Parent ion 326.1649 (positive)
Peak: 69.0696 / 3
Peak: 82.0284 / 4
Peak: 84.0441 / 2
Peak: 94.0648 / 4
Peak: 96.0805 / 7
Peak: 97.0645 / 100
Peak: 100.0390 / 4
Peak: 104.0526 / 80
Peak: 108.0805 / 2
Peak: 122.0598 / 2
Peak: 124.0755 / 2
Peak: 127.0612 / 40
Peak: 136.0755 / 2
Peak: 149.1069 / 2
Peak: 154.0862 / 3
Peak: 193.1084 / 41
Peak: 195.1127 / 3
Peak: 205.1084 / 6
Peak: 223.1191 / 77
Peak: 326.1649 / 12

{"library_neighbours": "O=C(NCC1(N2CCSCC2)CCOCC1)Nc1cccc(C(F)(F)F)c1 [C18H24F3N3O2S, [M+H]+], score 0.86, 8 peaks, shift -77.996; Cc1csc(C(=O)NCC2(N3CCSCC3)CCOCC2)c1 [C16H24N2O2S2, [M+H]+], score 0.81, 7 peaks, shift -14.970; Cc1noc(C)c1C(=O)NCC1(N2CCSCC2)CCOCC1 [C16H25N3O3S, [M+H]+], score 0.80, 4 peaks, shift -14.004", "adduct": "[M+Na]+", "formula": "C17H25N3S", "fragments": "223.1191 C13H16N2Na+; 96.0805 C6H10N+; 94.0648 C6H8N+; 69.0696 C5H9+", "instrument": "Orbitrap ID-X", "collision_energy": "NCE 30%"}
